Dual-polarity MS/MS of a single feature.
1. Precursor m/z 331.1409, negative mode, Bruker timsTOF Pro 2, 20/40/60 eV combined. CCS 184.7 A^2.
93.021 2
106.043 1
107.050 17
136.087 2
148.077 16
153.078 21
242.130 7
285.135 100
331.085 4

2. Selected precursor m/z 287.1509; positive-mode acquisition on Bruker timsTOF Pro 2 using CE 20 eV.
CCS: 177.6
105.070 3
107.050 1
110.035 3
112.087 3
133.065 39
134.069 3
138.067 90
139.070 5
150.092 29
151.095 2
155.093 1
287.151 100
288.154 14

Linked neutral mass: 286.1427 from 331.1409 as [M+HCOO]-, 286.1436 from 287.1509 as [M+H]+
{"formula": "C15H18N4O2", "fragments": "from the [M+HCOO]- precursor, 285.135 C15H17N4O2-; 242.130 C14H16N3O-; 153.078 C6H9N4O-; 148.077 C9H10NO-; 107.050 C7H7O-", "smiles": "CCn1cc(NC(=O)NC2COc3ccccc3C2)cn1", "name": "1-(3,4-dihydro-2H-1-benzopyran-3-yl)-3-(1-ethyl-1H-pyrazol-4-yl)urea"}
